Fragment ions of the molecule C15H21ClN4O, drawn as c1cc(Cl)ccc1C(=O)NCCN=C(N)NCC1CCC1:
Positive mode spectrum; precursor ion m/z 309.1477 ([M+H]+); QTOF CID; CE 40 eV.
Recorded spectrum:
111.000 : 7 | 128.119 : 4 | 138.996 : 82 | 182.038 : 100
